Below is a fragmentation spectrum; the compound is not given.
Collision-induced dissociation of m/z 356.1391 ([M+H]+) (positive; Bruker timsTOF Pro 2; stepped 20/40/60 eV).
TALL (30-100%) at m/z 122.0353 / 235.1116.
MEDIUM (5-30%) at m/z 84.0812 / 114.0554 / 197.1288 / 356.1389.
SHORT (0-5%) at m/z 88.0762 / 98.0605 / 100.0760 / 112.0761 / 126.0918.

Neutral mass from [M+H]+: 356.1391 - 1.0073 = 355.1318 Da.
Formula: C14H21N5O4S, +1.1 ppm, RDBE 7 (one of 72 candidates at 10 ppm).
Reading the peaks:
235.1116 C9H19N2O3S+, loss of C5H3N3O
122.0353 C5H4N3O+, loss of C9H18N2O3S
88.0762 C4H10NO+, loss of C10H12N4O3S
84.0812 C5H10N+, loss of C9H12N4O4S; tetrahydropyridinium (piperidine type)
Hit: 3-(morpholine-4-sulfonyl)-N-(pyridazin-4-yl)piperidine-1-carboxamide, C14H21N5O4S, O=C(Nc1ccnnc1)N1CCCC(S(=O)(=O)N2CCOCC2)C1
